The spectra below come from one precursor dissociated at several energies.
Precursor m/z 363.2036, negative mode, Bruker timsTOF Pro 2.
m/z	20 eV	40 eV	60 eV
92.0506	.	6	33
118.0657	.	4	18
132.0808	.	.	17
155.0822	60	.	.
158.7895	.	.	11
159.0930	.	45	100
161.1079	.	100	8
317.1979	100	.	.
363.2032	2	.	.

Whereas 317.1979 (C17H25N4O2-) is the most intense fragment under gentle conditions, 159.0930 (C10H11N2-) prevails under harsh ones.
adduct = [M+HCOO]-
fragments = 317.1979 C17H25N4O2-, 161.1079 C10H13N2-, 159.0930 C10H11N2-, 155.0822 C7H11N2O2-, 132.0808 C9H10N-, 118.0657 C8H8N-, 92.0506 C6H6N-
formula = C17H26N4O2
smiles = CC(C)C(=O)NCCNC(=O)N1CCC(Nc2ccccc2)C1
name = 2-methyl-N-(2-{[3-(phenylamino)pyrrolidine-1-carbonyl]amino}ethyl)propanamide
